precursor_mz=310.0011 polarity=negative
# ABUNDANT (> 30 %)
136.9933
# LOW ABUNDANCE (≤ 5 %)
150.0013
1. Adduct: [M-H]-
2. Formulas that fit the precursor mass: C8H3ClFN9O2 (+0.5 ppm), C13H10FNO3S2 (-0.8 ppm), C8H2F5N5O3 (+1.9 ppm), C16H9NO2S2 (+2.9 ppm); 36 CHNOPSFCl formulas within 5 ppm
3. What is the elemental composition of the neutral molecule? C13H10FNO3S2
4. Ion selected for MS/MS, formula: C13H9FNO3S2-
5. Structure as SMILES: O=C1CS(=O)(=O)N(Cc2cccc(F)c2)c2ccsc21
6. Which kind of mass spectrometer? Orbitrap ID-X
7. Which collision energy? NCE 60
